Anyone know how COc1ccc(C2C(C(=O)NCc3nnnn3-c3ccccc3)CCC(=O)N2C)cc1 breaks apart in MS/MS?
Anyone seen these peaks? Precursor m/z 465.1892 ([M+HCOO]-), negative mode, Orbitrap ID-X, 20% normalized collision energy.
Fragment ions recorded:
42.0093 10
117.0453 21 C7H5N2-
376.1661 63
419.1835 100 C22H23N6O3-
